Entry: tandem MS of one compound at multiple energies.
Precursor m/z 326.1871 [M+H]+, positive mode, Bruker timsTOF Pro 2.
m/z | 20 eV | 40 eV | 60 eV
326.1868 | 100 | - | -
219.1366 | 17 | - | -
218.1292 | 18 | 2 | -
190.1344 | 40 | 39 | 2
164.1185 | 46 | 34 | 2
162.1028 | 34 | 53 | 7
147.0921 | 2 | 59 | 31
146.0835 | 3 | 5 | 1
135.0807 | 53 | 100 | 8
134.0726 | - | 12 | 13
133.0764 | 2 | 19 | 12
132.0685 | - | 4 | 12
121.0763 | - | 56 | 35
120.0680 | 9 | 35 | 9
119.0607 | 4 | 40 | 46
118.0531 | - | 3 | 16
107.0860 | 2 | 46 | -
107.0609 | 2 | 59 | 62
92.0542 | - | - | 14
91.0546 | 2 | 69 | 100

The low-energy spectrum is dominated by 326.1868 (C19H24N3O2+), the high-energy spectrum by 91.0546 (C7H7+).
Main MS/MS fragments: 219.1366 C14H19O2+, 218.1292 C12H16N3O+, 190.1344 C11H16N3+, 164.1185 C9H14N3+, 162.1028 C9H12N3+, 147.0921 C9H11N2+, 135.0807 C9H11O+, 134.0726 C7H8N3+
Predicted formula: C19H23N3O2
Please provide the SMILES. Cc1ccc(OC(C)C(=O)N2CCC(c3ccncn3)CC2)cc1
